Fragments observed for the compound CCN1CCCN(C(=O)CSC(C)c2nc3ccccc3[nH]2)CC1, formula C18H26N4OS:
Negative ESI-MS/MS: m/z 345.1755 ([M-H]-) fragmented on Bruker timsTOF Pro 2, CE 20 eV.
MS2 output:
# m/z	I(rel)
345.1763	100
217.0432	37
201.1072	34
200.0968	7
189.0484	25
183.0572	4
145.0761	5
143.0620	40
